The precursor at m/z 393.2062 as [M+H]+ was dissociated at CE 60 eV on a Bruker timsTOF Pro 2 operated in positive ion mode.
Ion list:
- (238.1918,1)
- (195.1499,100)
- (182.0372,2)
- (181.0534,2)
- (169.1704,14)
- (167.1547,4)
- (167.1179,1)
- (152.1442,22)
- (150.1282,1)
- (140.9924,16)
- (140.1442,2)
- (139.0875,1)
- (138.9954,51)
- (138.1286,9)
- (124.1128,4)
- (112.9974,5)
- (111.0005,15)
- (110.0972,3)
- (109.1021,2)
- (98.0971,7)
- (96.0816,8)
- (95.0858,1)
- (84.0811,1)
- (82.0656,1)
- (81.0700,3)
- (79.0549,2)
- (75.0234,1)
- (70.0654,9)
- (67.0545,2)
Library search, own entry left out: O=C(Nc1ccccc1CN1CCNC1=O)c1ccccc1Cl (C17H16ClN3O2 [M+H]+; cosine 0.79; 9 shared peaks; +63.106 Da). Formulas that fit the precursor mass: C19H34Cl2N2O2 (-2.1 ppm), C20H29ClN4O2 (+2.6 ppm), C14H29F4N4O2P (+6.4 ppm), C20H34ClFO2S (+9.5 ppm); 82 CHNOPSFCl formulas within 10 ppm. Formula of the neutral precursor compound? C20H29ClN4O2. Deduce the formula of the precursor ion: C20H30ClN4O2+. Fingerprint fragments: 70.0654 = pyrrolinium (proline/pyrrolidine immonium). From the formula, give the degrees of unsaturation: 8. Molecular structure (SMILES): CN1CCC(C2CCN(C(=O)NCCNC(=O)c3ccc(Cl)cc3)C2)CC1.
